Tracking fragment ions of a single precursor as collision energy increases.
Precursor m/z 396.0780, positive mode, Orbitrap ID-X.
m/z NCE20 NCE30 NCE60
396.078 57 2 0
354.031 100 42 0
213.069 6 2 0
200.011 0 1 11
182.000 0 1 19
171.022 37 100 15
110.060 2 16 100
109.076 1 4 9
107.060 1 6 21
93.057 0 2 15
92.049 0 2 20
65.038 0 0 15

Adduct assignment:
[M+H]+
Formula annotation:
C17H18ClN3O4S
What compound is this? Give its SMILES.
CC(C)N(Cc1ccccn1)S(=O)(=O)c1cc2c(cc1Cl)NC(=O)CO2
